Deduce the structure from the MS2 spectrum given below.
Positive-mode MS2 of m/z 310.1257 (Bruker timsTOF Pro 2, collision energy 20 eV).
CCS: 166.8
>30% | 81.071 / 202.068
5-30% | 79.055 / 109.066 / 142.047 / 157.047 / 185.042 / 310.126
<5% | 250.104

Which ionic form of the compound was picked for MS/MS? [M+H]+
Give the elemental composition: C16H17F2NO3
Can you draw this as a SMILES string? COC(=O)C(NC(=O)C1CC=CCC1)c1cc(F)ccc1F
Compound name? methyl 2-[(cyclohex-3-en-1-yl)formamido]-2-(2,5-difluorophenyl)acetate
